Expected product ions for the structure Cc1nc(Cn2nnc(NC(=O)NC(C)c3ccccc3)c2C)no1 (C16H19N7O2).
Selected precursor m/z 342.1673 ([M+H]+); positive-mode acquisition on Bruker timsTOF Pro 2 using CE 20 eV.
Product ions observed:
#m/z,abundance,assignment
83.061,4,
105.070,20,C8H9+
109.040,3,
125.083,4,
151.062,5,C6H7N4O+
193.072,6,
221.079,9,C8H9N6O2+
238.105,100,C8H12N7O2+
